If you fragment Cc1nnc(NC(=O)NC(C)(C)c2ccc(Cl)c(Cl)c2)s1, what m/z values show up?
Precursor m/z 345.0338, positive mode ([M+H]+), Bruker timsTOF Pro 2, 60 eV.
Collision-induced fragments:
74.006	108
75.001	647
99.002	341	C3H3N2S+
116.028	999	C3H6N3S+
142.008	69	C4H4N3OS+
158.977	168
CCS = 179.3
